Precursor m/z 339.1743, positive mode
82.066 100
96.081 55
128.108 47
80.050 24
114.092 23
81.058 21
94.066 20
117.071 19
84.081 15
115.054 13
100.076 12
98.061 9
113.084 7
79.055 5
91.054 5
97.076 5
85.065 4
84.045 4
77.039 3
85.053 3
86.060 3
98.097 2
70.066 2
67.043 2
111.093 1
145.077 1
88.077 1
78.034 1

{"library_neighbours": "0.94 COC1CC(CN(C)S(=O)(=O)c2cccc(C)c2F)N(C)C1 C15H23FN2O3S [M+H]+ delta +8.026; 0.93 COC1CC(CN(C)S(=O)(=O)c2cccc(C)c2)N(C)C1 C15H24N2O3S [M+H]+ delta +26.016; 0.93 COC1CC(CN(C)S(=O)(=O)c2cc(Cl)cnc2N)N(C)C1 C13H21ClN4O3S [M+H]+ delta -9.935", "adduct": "[M+H]+", "candidate_formulas": "C25H22O (-0.1 ppm), C17H26N2O3S (+1.8 ppm), C16H28ClFO4 (+3.0 ppm), C16H29Cl2FN2 (-6.4 ppm), C17H23FN2O4 (+8.4 ppm); 43 CHNOPSFCl formulas within 10 ppm", "formula": "C17H26N2O3S", "smiles": "COC1CC(CN(C)S(=O)(=O)c2ccc3c(c2)CCC3)N(C)C1", "instrument": "Bruker timsTOF Pro 2", "collision_energy": "60 eV", "ccs": "177.8"}
